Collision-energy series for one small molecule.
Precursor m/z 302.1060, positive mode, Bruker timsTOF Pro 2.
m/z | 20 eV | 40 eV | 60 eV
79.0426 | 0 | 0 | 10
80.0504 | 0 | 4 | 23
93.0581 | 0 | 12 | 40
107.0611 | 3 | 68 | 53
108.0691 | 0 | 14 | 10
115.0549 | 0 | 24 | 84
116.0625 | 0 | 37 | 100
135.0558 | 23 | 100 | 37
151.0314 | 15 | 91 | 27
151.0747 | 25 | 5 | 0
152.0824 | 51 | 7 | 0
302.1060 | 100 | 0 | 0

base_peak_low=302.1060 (C16H17ClN3O+); base_peak_high=116.0625 (C9H8+)
Adduct	[M+H]+
Fragments	152.0824 C7H10N3O+; 151.0747 C7H9N3O+; 151.0314 C9H8Cl+; 135.0558 C7H7N2O+; 116.0625 C9H8+; 115.0549 C9H7+; 108.0691 C6H8N2+; 107.0611 C6H7N2+
Formula	C16H16ClN3O
Smiles	n1ccc(CNC(=O)NC2CCc3cc(Cl)ccc32)cc1
